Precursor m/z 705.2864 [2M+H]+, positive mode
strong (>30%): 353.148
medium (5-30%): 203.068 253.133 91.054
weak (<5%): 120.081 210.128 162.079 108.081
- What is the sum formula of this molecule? C18H19F3N2O2
- Elemental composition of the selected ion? C36H39F6N4O4+
- What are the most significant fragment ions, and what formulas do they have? 353.148 C18H20F3N2O2+; 253.133 C16H17N2O+; 203.068 C10H10F3O+; 91.054 C7H7+
- Any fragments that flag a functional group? 91.054 = benzyl/tropylium
- Structure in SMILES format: O=C(NCc1ccccc1)NCc1ccc(COCC(F)(F)F)cc1
- Which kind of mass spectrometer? Bruker timsTOF Pro 2
- Collision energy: stepped 20/40/60 eV
- Collision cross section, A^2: 253.3
